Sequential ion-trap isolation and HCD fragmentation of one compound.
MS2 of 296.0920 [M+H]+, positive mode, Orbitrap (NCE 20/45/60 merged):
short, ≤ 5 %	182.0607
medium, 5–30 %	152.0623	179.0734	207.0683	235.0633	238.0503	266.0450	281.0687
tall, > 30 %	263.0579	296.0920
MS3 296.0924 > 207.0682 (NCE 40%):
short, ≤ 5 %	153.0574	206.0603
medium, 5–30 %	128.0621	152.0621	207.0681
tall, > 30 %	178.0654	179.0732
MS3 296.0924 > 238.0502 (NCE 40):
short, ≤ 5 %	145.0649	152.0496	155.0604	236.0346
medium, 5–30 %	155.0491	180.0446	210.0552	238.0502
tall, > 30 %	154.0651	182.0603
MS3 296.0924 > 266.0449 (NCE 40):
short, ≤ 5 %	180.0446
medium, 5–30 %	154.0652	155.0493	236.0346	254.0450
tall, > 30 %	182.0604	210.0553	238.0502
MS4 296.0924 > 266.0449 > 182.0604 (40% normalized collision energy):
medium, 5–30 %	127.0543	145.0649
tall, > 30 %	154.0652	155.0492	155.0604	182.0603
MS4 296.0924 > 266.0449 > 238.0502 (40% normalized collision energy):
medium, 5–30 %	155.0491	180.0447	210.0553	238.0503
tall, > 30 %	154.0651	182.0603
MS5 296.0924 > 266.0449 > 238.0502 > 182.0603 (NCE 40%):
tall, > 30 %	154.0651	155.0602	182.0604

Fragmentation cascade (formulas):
C17H14NO4+ -(C3H5O3)-> C14H9NO+
C17H14NO4+ -(C3H6O)-> C14H8NO3+
C17H14NO4+ -(C2H6)-> C15H8NO4+ -(CO)-> C14H8NO3+ -(C2O2)-> C12H8NO+
1. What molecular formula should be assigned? C17H13NO4
2. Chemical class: Alkaloids and derivatives / Aristolactams
3. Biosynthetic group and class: Alkaloids > Tyrosine alkaloids
4. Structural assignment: c12ccccc1cc1c3c(c(OC)c(OC)c(O)c32)C(=O)N1
5. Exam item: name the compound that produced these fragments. Piperolactam D
